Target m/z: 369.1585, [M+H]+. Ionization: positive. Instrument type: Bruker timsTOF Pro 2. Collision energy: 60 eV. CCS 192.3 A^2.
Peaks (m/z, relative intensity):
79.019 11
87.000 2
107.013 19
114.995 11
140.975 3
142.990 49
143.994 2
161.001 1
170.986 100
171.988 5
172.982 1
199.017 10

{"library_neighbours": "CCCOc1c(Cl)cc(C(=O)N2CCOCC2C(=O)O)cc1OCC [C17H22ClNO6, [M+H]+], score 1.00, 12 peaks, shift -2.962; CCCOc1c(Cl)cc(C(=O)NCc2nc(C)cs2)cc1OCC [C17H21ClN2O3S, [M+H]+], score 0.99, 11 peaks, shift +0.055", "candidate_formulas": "C18H25ClN2O4 (+2.5 ppm), C19H20N4O4 (+7.5 ppm), C14H21ClN8O2 (+9.8 ppm); 82 CHNOPSFCl formulas within 10 ppm", "formula": "C18H25ClN2O4", "fragments": "199.017 C9H8ClO3+, 79.019 C5H3O+", "smiles": "CCCOc1c(Cl)cc(C(=O)N2CCC(C)(C(N)=O)C2)cc1OCC", "name": "1-(3-chloro-5-ethoxy-4-propoxybenzoyl)-3-methylpyrrolidine-3-carboxamide"}
